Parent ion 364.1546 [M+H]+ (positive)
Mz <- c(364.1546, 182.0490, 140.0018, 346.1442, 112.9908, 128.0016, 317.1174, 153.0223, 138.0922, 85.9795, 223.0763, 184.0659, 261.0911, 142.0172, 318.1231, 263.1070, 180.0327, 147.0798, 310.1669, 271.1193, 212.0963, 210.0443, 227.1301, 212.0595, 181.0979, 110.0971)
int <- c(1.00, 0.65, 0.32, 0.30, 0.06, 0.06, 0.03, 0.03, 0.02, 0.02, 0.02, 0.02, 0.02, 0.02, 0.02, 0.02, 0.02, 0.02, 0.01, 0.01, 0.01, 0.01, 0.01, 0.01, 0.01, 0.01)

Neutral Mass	363.1462
Candidate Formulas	C9H24Cl2FN9O (+2.3 ppm), C17H22ClN5O2 (+3.1 ppm), C12H24F3N3O4S (+9.3 ppm); 79 CHNOPSFCl formulas within 10 ppm
Formula	C17H22ClN5O2
Fragments	346.1442 C17H21ClN5O+, 182.0490 C8H9ClN3+, 140.0018 C5H3ClN3+
Name	5-chloro-N-[(1-cyclopropyl-5-oxopyrrolidin-3-yl)methyl]-2-(pyrrolidin-1-yl)pyrimidine-4-carboxamide
Smiles	O=C(NCC1CC(=O)N(C2CC2)C1)c1nc(N2CCCC2)ncc1Cl
Instrument	Bruker timsTOF Pro 2
Collision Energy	20/40/60 eV combined
Ccs	179.9
